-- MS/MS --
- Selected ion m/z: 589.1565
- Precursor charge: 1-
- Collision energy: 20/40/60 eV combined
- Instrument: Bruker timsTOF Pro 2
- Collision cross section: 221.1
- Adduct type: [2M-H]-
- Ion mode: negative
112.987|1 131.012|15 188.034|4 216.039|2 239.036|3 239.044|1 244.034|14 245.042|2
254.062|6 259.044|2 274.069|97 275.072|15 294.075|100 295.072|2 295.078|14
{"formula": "C15H12F3NO2", "groups": "amide, phenol, benzene ring, aryl fluoride", "smiles": "CN(Cc1cccc(O)c1)C(=O)c1ccc(F)c(F)c1F"}
